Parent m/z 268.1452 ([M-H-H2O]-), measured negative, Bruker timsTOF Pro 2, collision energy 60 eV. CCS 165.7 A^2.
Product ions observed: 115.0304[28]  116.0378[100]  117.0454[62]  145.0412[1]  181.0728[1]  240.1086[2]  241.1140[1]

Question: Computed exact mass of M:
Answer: 287.1634
Question: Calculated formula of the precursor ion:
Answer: C16H18N3O-
Question: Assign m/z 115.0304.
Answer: C7H3N2-
Question: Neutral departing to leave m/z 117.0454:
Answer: C9H13NO
Question: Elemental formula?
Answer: C16H21N3O2
Question: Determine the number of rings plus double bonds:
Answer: 8
Question: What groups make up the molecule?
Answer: carboxylic acid; aniline nitrogen; piperidine; pyrimidine
Question: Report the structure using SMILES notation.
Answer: O=C(O)C1CCCN(c2cc(C3CC3)nc(C3CC3)n2)C1
Question: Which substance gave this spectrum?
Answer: (3R)-1-(2,6-dicyclopropylpyrimidin-4-yl)piperidine-3-carboxylic acid
